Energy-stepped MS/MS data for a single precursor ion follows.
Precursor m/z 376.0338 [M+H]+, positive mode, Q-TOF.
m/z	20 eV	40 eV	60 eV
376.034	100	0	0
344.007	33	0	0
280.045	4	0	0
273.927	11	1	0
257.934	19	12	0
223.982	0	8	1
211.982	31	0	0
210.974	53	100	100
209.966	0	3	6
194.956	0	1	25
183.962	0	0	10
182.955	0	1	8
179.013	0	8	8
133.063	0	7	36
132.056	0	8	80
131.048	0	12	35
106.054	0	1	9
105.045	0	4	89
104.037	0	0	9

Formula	C13H18BrN3O3S
Smiles	COC(CS(=O)(=O)Nc1ncc2[nH]ccc2c1Br)C(C)C
